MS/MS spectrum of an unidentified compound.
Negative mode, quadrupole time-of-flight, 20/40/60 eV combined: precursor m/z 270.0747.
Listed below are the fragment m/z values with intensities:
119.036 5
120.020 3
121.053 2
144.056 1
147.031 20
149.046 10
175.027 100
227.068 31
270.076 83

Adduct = [M-H]-
Formula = C11H9N7O2
Smiles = Nc1nccnc1C(=O)Nc1nnc(-c2ccco2)[nH]1
